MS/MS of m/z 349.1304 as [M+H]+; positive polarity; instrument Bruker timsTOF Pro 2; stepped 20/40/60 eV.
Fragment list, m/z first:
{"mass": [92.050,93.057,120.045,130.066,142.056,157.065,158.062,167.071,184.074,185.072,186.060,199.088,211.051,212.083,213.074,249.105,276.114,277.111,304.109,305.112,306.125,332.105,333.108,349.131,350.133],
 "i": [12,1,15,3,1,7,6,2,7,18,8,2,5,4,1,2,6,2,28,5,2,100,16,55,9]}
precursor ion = C19H17N4O3+
fragments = 332.105 C19H14N3O3+; 304.109 C18H14N3O2+; 185.072 C11H9N2O+
neutral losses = H3N (ammonia) to 332.105; CH3NO (formamide (or NH3 + CO)) to 304.109
formula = C19H16N4O3
smiles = Cc1ccc(C(=O)Nc2ccc(Oc3cccc(C(N)=O)c3)nc2)cn1
name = N-[6-(3-carbamoylphenoxy)pyridin-3-yl]-6-methylpyridine-3-carboxamide
